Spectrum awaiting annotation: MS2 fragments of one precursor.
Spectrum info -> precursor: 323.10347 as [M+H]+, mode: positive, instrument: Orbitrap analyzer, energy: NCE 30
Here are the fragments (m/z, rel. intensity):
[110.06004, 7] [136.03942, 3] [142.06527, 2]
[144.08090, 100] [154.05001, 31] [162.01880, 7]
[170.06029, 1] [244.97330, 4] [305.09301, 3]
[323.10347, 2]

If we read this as [M+H]+, the neutral should be 323.10347 - 1.0073 = 322.0962 Da.
30 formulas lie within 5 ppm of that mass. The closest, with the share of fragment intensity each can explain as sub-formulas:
C13H17F3N2O2S -0.3 ppm, 96%
C15H15FN2O5 -1.0 ppm, 97%
C18H14N2O4 +2.6 ppm, 97%
Tie-break: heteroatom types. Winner C18H14N2O4 (+2.6 ppm, RDBE 13); runner-up C15H15FN2O5 needs more element kinds.
Assigned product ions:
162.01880 C8H4NO3+, loss of C10H11NO
154.05001 C7H8NO3+, loss of C11H7NO
144.08090 C10H10N+, loss of C8H5NO4
136.03942 C7H6NO2+, loss of C11H9NO2
110.06004 C6H8NO+, loss of C12H7NO3
Bond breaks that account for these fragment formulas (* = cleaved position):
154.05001 *Nc1cc(O)cc(C(=O)O)c1
144.08090 *Nc1ccc2ccccc2c1
110.06004 *Nc1cc(*)cc(O)c1
The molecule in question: FzM1.8 (C18H14N2O4), SMILES O=C(Nc1cc(O)cc(C(=O)O)c1)Nc1ccc2ccccc2c1.
